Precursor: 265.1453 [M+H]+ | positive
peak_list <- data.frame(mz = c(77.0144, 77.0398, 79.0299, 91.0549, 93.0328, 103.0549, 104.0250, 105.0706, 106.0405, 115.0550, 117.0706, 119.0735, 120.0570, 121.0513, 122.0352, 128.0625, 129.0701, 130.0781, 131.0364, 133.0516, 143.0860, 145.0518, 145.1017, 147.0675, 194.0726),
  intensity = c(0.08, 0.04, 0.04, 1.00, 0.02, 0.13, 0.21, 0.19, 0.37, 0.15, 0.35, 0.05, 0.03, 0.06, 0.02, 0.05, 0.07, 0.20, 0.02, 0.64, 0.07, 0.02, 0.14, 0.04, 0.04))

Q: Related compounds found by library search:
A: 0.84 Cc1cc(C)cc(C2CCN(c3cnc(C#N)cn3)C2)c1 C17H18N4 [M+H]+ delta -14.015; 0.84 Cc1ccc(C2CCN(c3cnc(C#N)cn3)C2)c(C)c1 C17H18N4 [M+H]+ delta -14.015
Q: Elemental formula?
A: C16H16N4
Q: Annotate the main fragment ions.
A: 133.0516 C6H5N4+; 106.0405 C5H4N3+; 91.0549 C7H7+
Q: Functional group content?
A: nitrile; benzene ring
Q: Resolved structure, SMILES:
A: CC1(C)C(Nc2cnc(C#N)cn2)C1c1ccccc1
Q: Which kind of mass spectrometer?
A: Bruker timsTOF Pro 2
Q: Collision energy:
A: 40 eV
Q: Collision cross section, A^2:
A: 169.1
